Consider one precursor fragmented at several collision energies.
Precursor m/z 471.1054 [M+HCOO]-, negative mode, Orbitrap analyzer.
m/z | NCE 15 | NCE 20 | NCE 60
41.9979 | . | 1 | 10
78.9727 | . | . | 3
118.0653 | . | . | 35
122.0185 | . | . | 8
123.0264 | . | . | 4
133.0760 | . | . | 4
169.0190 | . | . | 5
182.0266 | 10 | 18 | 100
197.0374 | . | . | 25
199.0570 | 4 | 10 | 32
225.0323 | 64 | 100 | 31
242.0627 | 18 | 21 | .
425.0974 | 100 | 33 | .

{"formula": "C22H22N2O3S2", "smiles": "c1(S(N)(=O)=O)ccc(CCNC(=O)C(Sc2ccccc2)c2ccccc2)cc1"}
